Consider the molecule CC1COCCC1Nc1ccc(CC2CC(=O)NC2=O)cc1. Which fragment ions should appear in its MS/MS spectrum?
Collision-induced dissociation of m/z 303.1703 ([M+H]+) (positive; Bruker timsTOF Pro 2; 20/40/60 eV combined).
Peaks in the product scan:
69.0708 = 6 C5H9+ / 77.0396 = 4 C6H5+ / 79.0554 = 9 C6H7+ / 81.0709 = 24 C6H9+ / 99.0811 = 67 C6H11O+ /
106.0658 = 100 C7H8N+ / 118.0657 = 3 C8H8N+ / 119.0730 = 3 C8H9N+ / 144.0815 = 2 C10H10N+ / 186.1287 = 3 C13H16N+ /
204.1392 = 15 C13H18NO+ / 205.0979 = 53 C11H13N2O2+ / 217.0980 = 18 C12H13N2O2+ / 285.1601 = 16 C17H21N2O2+ / 303.1710 = 33 C17H23N2O3+
